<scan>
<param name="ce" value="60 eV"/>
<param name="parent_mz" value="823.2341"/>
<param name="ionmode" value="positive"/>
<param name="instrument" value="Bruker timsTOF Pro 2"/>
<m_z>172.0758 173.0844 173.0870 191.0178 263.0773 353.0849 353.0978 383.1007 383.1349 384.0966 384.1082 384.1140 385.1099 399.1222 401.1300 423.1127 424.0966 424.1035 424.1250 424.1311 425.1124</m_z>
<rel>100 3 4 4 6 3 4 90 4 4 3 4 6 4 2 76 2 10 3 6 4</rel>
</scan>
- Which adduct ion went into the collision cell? [2M+Na]+
- Identify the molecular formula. C21H18F2N2O4
- Give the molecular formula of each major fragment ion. 423.1127 C21H18F2N2NaO4+, 172.0758 C11H10NO+
- Which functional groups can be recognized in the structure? amide; aniline nitrogen; benzene ring; pyrrolidine
- What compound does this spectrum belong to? N-{1-[2-(difluoromethoxy)phenyl]pyrrolidin-3-yl}-4-oxo-4H-chromene-2-carboxamide
- Elucidated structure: O=C(NC1CCN(c2ccccc2OC(F)F)C1)c1cc(=O)c2ccccc2o1
